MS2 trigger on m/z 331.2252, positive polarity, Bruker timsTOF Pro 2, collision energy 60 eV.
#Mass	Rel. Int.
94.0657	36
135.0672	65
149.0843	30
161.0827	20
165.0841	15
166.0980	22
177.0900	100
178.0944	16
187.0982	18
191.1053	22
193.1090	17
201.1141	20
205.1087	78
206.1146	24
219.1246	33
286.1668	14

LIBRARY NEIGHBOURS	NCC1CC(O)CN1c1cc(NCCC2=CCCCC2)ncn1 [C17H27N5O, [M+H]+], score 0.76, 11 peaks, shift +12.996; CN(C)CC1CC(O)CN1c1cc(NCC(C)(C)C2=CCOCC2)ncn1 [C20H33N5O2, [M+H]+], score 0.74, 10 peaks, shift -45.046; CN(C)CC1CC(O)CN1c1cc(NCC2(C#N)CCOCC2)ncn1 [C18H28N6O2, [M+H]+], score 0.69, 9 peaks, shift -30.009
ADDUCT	[M+H]+
NEUTRAL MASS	330.2168
FORMULA	C17H26N6O
GROUPS	alcohol, tertiary amine, pyrrolidine, pyrimidine
SMILES	CN(C)CC1CC(O)CN1c1cc(NCCn2cccc2)ncn1
